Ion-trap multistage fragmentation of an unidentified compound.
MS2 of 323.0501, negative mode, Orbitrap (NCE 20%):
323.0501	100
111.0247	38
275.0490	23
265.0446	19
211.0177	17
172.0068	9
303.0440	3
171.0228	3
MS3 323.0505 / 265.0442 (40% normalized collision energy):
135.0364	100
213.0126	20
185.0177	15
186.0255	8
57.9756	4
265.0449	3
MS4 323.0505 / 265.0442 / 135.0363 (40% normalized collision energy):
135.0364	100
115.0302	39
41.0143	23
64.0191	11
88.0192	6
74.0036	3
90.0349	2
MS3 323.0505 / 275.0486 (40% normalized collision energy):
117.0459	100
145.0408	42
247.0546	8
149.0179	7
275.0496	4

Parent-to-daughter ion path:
C14H12FN2O4S-, minus C2H2O2 gives C12H10FN2O2S-
C14H12FN2O4S-, minus CHFO gives C13H11N2O3S-
adduct	[M-H]-
formula	C14H13FN2O4S
smiles	c1(OCC(=O)Nc2nc(C)c(C(=O)OC)s2)ccccc1F
name	methyl 2-{[(2-fluorophenoxy)acetyl]amino}-4-methyl-1,3-thiazole-5-carboxylate
